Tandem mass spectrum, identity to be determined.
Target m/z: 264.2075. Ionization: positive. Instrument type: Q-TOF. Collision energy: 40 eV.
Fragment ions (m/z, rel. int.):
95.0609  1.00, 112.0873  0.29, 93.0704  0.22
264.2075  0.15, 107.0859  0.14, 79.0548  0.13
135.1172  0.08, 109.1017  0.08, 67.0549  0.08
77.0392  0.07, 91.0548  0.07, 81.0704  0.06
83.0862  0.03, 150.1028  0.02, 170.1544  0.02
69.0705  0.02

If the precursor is [M+H]+, then M = 264.2075 - 1.0073 = 263.2002 Da.
Searched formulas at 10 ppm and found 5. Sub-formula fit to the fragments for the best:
C15H25N3O +1.8 ppm, 100%
C12H26FN3O2 -2.6 ppm, 3%
C8H22FN9 +7.6 ppm, 28%
Consensus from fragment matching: C15H25N3O (+1.8 ppm error, RDBE 5).
Interpreting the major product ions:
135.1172 C10H15+, loss of C5H11N3O
112.0873 C5H10N3+, loss of C10H16O
109.1017 C8H13+, loss of C7H13N3O
107.0859 C8H11+, loss of C7H15N3O
95.0609 C5H7N2+, loss of C10H19NO
93.0704 C7H9+, loss of C8H17N3O
79.0548 C6H7+, loss of C9H19N3O
77.0392 C6H5+, loss of C9H21N3O
67.0549 C5H7+, loss of C10H19N3O
The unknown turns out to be 4-cyclohexyl-N-(3,5-dimethyl-1H-pyrazol-4-yl)butanamide; its formula is C15H25N3O and its SMILES is Cc1n[nH]c(C)c1NC(=O)CCCC1CCCCC1.
